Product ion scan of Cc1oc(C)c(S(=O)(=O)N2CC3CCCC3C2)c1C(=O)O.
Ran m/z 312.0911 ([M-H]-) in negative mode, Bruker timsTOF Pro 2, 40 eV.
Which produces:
79.0194|100% 83.0141|7% 94.0427|39% 95.0505|14% 98.9895|2% 114.9858|12% 158.0036|24% 174.0585|7% 268.1020|56%
